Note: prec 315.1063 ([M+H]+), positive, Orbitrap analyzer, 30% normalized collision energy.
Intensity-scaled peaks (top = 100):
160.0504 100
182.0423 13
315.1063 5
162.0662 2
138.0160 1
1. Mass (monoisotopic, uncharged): 314.0991
2. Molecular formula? C13H13F3N4O2
3. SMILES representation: Nc1ccn2ncc(C(=O)N3CCOC(C(F)(F)F)C3)c2c1
